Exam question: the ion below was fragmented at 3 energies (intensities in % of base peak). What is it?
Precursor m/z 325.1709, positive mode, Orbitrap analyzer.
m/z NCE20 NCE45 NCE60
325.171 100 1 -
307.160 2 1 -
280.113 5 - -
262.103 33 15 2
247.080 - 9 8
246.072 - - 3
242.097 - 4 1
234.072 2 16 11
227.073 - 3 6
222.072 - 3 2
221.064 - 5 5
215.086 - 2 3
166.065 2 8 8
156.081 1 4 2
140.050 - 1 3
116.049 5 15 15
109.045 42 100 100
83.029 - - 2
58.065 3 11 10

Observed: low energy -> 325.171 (C20H22FN2O+) base peak; high energy -> 109.045 (C7H6F+) base peak.
Q: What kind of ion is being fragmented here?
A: [M+H]+
Q: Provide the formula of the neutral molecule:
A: C20H21FN2O
Q: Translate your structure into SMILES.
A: CN(C)CCCC1(c2ccc(F)cc2)OCc2cc(C#N)ccc21
Q: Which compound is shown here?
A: Escitalopram
